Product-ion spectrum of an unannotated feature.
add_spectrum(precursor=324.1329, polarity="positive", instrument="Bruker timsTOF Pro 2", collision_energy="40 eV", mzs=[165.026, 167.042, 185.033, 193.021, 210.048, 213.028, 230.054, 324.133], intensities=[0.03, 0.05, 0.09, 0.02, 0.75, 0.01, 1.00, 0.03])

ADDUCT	[M+H]+
FORMULA	C16H16F3N3O
SMILES	c1cc(C(=O)NC2(C)CC=CCC2)cn2cc(C(F)(F)F)nc12
NAME	N-(1-methylcyclohex-3-en-1-yl)-2-(trifluoromethyl)imidazo[1,2-a]pyridine-6-carboxamide
